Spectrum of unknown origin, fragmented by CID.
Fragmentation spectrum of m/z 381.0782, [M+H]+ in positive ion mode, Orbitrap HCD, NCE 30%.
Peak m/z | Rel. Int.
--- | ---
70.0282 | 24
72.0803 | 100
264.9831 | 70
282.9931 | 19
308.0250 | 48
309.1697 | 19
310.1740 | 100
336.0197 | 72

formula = C16H17ClN4O3S
groups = amide, methoxy, tertiary amine, benzene ring, thiazole, aryl chloride
smiles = COc1ccc(Cl)c2sc(N(CCN(C)C)C(=O)c3ccno3)nc12
